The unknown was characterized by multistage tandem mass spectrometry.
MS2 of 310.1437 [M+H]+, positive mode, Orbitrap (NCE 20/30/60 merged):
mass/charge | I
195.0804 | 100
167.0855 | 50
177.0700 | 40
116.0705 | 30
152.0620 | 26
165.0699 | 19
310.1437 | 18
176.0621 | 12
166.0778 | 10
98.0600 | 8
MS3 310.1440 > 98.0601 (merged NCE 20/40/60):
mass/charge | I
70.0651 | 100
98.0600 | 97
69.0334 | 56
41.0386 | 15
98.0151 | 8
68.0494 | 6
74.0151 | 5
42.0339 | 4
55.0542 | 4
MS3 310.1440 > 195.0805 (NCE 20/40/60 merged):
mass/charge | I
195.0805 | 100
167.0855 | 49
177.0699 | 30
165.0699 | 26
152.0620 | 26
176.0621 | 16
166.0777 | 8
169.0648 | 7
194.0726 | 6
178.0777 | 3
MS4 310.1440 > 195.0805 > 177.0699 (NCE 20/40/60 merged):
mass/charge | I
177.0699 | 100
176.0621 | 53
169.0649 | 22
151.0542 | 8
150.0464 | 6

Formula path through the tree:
C19H20NO3+ -(C14H12O2)-> C5H8NO+
C19H20NO3+ -(C5H9NO2)-> C14H11O+ -(H2O)-> C14H9+
Which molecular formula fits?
C19H19NO3
Which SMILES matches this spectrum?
O=C(O)C1CCN(C(=O)C2CC2c2ccc3ccccc3c2)C1
